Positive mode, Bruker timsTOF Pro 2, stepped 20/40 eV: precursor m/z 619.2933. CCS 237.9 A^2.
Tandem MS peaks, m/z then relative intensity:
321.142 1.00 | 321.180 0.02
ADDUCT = [2M+Na]+
NEUTRAL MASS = 298.1529
FORMULA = C14H22N2O5
FRAGMENTS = 321.142 C14H22N2NaO5+
